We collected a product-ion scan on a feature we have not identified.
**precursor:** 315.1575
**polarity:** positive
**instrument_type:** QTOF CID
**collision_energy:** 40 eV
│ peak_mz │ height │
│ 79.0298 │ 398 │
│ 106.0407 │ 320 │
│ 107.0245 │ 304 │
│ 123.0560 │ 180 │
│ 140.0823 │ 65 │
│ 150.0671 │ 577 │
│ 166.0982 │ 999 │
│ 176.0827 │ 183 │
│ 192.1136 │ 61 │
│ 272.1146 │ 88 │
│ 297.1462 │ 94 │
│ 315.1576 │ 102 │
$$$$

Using [M+H]+, the arithmetic 315.1575 - 1.0073 gives 314.1502 Da for M.
Of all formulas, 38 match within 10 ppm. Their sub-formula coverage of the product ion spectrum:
C12H19FN6O3 -0.1 ppm, 100%
C13H23N4O3P -1.8 ppm, 100%
C15H18N6O2 +3.5 ppm, 100%
C10H19ClN10 +6.2 ppm, 95%
C14H22N2O6 +7.8 ppm, 98%
Coverage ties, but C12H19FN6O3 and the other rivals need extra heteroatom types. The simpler C15H18N6O2 is right (+3.5 ppm; RDBE 10).
Reading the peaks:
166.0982 C8H12N3O+, loss of C7H7N3O
150.0671 C7H8N3O+, loss of C8H11N3O
107.0245 C5H3N2O+, loss of C10H16N4O
106.0407 C5H4N3+, loss of C10H15N3O2
79.0298 C4H3N2+, loss of C11H16N4O2
Each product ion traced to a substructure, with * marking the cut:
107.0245 *C(=O)c1cnccn1
79.0298 *c1cnccn1
The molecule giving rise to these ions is COc1cc(C)nc(N2CCN(C(=O)c3cnccn3)CC2)n1 (C15H18N6O2).
